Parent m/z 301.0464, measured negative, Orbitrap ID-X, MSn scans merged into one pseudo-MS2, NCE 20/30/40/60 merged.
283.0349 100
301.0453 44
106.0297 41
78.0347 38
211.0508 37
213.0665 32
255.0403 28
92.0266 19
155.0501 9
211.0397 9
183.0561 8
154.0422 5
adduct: [M-H]-
candidate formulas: C14H10N2O6 (-0.7 ppm), C11H14ClF3O4 (+1.3 ppm), C20H8F2O (-2.1 ppm), C12H10ClF3N4 (-3.1 ppm), C7H7F5N6O2 (-4.6 ppm); 31 CHNOPSFCl formulas within 5 ppm
formula: C14H10N2O6
precursor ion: C14H9N2O6-
class: Azobenzenes
smiles: O=C(O)c1cc(N=Nc2ccc(O)c(C(=O)O)c2)ccc1O
name: Olsalazine
